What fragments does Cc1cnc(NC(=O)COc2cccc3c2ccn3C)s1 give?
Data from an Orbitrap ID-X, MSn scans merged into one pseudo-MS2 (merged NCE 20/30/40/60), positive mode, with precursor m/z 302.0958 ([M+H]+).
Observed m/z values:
        mz        int      label
================================
   44.9793        398
   59.9902         95
   62.0183         98
   70.9949        124
   73.0105        486
   88.0214         79
   89.0384         72
   91.0541        123
  100.0214        114    C4H6NS+
  114.0244        257   C4H6N2S+
  115.0323        999   C4H7N2S+
  117.0572        187     C8H7N+
  127.0323        206   C5H7N2S+
  132.0806        208    C9H10N+
  147.0677         74    C9H9NO+
  155.0272        220  C6H7N2OS+
  160.0756        377  C10H10NO+
  188.0705        251 C11H10NO2+
  302.0950        131 C15H16N3O2S+
